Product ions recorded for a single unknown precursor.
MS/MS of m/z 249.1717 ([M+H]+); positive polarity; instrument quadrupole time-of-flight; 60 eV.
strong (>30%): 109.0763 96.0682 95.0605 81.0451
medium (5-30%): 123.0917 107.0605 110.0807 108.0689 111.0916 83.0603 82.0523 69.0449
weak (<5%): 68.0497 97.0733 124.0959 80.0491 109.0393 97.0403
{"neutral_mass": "248.1637", "formula": "C13H20N4O", "rdbe": "6", "smiles": "CCN(CCC#N)C(=O)Cn1ccnc1C(C)C"}
